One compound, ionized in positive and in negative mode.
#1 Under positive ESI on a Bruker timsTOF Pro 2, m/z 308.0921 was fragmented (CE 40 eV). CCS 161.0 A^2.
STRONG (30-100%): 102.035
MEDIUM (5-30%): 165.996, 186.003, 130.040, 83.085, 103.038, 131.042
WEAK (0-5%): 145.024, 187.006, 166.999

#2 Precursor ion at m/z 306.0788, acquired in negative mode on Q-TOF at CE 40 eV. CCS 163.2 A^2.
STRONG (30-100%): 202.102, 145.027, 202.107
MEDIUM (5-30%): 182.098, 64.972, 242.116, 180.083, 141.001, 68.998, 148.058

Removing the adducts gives 307.0848 from 308.0921 as [M+H]+; 307.0861 from 306.0788 as [M-H]-.
From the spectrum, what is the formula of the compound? C13H16F3NO2S
Assigned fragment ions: from the [M-H]- precursor, 145.027 C7H4F3-; 141.001 C6H5O2S-; 64.972 HO2S-
Candidate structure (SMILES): O=S(=O)(NCC1CCCC1)c1ccccc1C(F)(F)F
